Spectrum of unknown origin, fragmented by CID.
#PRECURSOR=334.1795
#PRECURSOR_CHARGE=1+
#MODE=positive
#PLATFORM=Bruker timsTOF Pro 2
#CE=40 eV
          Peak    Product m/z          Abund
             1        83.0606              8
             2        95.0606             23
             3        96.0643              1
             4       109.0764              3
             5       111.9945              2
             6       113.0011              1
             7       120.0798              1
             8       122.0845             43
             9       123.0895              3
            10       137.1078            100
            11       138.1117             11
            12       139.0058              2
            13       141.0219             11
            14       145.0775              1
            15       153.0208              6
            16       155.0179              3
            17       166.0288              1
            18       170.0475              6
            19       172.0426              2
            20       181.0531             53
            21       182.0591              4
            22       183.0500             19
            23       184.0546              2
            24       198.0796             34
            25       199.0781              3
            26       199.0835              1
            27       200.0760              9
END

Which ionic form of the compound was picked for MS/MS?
[M+H]+
What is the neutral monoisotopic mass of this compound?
333.1720
Precursor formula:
C17H25ClN5+
Write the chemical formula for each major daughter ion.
198.0796 C9H13ClN3+, 181.0531 C9H10ClN2+, 137.1078 C8H13N2+, 122.0845 C7H10N2+, 95.0606 C5H7N2+
m/z 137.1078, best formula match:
C8H13N2+
Identify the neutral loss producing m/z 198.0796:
C8H12N2
Based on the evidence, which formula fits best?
C17H24ClN5
Unsaturation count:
8
Which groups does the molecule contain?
secondary amine, aniline nitrogen, pyridine, pyrrolidine, pyrazole, aryl chloride
Report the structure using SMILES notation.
C(NC1CCN(c2ncccc2Cl)C1)c1c[nH]nc1C(C)(C)C
